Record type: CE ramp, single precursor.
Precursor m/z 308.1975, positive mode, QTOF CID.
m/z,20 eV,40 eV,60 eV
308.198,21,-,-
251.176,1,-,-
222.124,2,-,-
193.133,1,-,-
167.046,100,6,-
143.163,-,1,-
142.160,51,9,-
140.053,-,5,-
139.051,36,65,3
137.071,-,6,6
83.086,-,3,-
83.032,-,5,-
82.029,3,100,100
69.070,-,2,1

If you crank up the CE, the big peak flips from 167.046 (C7H7N2O3+) to 82.029 (C4H4NO+).
{"adduct": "[M+H]+", "fragments": "167.046 C7H7N2O3+, 142.160 C9H20N+, 139.051 C6H7N2O2+, 82.029 C4H4NO+", "formula": "C16H25N3O3", "smiles": "n1(CC(=O)N2CCCC(C)C2CCC)ccc(=O)n(C)c1=O", "name": "3-methyl-1-[2-(3-methyl-2-propylpiperidin-1-yl)-2-oxoethyl]-1,2,3,4-tetrahydropyrimidine-2,4-dione"}
